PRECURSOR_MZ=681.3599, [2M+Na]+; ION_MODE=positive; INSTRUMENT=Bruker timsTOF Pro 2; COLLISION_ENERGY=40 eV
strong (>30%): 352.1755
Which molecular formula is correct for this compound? C17H23N5O2
From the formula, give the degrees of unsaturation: 9
